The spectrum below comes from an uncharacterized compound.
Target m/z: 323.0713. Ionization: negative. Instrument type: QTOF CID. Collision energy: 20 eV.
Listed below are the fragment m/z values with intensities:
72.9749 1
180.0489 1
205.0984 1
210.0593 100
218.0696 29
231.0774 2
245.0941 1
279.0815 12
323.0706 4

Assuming [M-H]-, subtracting the adduct gives 323.0713 + 1.0073 = 324.0786 Da for the neutral.
Within 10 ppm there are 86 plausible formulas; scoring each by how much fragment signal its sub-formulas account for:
C13H14FN4O3P -0.6 ppm, 99%
C13H22FO2PS2 +0.9 ppm, 99%
C11H17FN2O6S -1.7 ppm, 100%
C14H16N2O5S +1.8 ppm, 100%
C12H18F2N2O2S2 +2.5 ppm, 100%
Coverage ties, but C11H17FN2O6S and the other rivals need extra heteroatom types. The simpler C14H16N2O5S is right (+1.8 ppm; RDBE 8).
Sub-formulas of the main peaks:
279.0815 C13H15N2O3S-, loss of carbon dioxide (CO2)
218.0696 C11H10N2O3-, loss of C3H5O2S
Bond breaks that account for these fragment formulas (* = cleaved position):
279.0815 *c1cc(CNC(=O)CN2CSCC2=O)ccc1OC
What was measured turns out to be COc1ccc(CNC(=O)CN2CSCC2=O)cc1C(=O)O, i.e. C14H16N2O5S.
